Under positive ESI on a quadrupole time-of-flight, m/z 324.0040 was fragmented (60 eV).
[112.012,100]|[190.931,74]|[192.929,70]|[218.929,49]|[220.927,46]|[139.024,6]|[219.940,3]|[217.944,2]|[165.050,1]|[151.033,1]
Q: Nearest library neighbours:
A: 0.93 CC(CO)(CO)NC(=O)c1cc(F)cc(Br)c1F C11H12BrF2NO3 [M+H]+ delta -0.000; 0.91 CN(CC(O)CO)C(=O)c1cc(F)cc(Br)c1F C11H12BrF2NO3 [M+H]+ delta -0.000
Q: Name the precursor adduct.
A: [M+H]+
Q: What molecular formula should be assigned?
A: C11H12BrF2NO3
Q: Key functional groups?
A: amide; alcohol; benzene ring; aryl fluoride; aryl bromide
Q: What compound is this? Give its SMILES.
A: Fc1cc(Br)c(F)c(C(=O)NC(CO)C(C)O)c1
